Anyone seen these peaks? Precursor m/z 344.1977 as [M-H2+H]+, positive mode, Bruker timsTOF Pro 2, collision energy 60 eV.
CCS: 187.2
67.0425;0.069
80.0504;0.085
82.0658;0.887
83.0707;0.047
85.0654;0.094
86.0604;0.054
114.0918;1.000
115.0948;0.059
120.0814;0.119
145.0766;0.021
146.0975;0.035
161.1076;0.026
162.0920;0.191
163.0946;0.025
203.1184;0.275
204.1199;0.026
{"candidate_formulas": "C19H27N3O3 (+2.4 ppm), C18H32ClNO3 (-2.9 ppm), C13H29F2N3O5 (-4.2 ppm), C14H28ClN7O (+4.9 ppm), C24H27NO (-9.2 ppm); 26 CHNOPSFCl formulas within 10 ppm", "formula": "C19H27N3O3", "fragments": "203.1184 C12H15N2O+; 114.0918 C6H12NO+; 82.0658 C5H8N+", "smiles": "CNC(=O)C1(COC)CCCN1Cc1ccc2c(c1)CCC(=O)N2C"}
